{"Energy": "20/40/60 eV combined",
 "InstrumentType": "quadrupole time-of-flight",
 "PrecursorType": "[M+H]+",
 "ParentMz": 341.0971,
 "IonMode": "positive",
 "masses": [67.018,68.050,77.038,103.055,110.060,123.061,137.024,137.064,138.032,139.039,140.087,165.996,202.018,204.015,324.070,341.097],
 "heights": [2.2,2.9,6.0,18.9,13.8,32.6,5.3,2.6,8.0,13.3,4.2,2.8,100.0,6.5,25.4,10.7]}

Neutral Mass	340.0893
Precursor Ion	C15H18FN2O4S+
Fragments	324.070 C15H15FNO4S+; 202.018 C7H8NO4S+; 140.087 C8H11FN+; 123.061 C8H8F+; 110.060 C6H8NO+; 103.055 C8H7+; 77.038 C6H5+
Formula	C15H17FN2O4S
Smiles	Cc1oc(C)c(S(N)(=O)=O)c1C(=O)NCCc1ccc(F)cc1
Name	N-[2-(4-fluorophenyl)ethyl]-2,5-dimethyl-4-sulfamoylfuran-3-carboxamide
